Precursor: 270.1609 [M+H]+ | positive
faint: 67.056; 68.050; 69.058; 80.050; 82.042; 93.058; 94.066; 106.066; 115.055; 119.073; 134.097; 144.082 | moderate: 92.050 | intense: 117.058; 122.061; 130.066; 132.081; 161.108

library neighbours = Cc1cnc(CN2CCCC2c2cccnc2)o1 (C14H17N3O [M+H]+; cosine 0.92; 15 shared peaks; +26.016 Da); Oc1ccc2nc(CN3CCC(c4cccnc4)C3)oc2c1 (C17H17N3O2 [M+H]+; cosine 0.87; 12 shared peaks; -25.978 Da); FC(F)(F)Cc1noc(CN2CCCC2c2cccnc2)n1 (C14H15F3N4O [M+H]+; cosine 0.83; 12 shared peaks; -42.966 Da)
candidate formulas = C16H19N3O (+3.0 ppm), C14H24NO2P (-3.1 ppm), C12H25ClFNO2 (-8.0 ppm), C13H23N3OS (-9.5 ppm); 12 CHNOPSFCl formulas within 10 ppm
formula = C16H19N3O
precursor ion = C16H20N3O+
fragments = 161.108 C10H13N2+, 132.081 C9H10N+, 130.066 C9H8N+, 122.061 C7H8NO+, 117.058 C8H7N+
smiles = c1cncc(C2CCCN2Cc2ncc(C3CC3)o2)c1
instrument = Bruker timsTOF Pro 2
collision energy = 40 eV
ccs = 166.3
